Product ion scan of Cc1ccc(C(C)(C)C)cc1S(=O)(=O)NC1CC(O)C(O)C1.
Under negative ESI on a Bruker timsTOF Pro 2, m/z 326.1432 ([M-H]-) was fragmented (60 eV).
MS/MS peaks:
63.963 (475), 77.965 (61), 77.980 (70), 78.974 (392), 79.981 (999), 131.087 (47), 147.119 (333), 156.082 (168), 162.128 (260), 172.113 (464), 188.143 (60), 193.069 (298), 195.046 (207), 210.058 (532), 211.068 (181), 211.079 (274), 226.092 (626), 227.091 (61), 236.073 (137), 252.107 (99)
Ion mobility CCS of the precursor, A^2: 181.6
